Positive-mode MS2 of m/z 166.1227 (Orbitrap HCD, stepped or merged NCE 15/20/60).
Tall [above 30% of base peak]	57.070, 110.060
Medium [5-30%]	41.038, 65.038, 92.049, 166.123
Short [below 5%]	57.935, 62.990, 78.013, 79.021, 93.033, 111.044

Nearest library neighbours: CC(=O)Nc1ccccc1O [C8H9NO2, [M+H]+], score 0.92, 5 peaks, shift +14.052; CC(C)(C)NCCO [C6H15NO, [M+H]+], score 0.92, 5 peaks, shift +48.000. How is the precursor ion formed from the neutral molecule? [M+H]+. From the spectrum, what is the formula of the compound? C10H15NO. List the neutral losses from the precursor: C4H8 (butene) to 110.060. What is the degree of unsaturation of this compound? 4. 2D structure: CC(C)COc1ccccc1N. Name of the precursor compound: 2-(2-methylpropoxy)aniline.
